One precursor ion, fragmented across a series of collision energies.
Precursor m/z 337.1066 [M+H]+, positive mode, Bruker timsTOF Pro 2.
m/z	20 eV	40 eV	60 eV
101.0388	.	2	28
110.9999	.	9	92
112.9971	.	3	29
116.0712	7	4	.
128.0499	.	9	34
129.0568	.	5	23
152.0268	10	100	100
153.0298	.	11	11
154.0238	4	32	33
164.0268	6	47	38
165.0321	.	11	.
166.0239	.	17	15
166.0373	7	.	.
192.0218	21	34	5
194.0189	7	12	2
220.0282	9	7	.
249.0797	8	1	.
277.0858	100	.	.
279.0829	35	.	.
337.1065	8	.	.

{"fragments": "277.0858 C13H14ClN4O+; 129.0568 C6H9O3+; 110.9999 C6H4Cl+", "formula": "C15H17ClN4O3", "smiles": "COC(=O)C(C)(C)NC(=O)c1nnn(-c2cccc(Cl)c2)c1C", "name": "methyl 2-{[1-(3-chlorophenyl)-5-methyl-1H-1,2,3-triazol-4-yl]formamido}-2-methylpropanoate"}
